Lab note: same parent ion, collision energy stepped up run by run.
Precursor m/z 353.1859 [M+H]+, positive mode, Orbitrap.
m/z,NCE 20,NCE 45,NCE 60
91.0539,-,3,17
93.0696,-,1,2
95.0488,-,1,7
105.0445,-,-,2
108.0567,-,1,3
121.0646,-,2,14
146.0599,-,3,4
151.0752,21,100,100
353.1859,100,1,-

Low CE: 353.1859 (C21H25N2O3+) most intense. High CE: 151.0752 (C9H11O2+) most intense.
fragments	151.0752 C9H11O2+, 121.0646 C8H9O+, 91.0539 C7H7+
formula	C21H24N2O3
smiles	C1CCC(c2nc3ccccc3o2)CN1Cc1cc(OC)cc(OC)c1
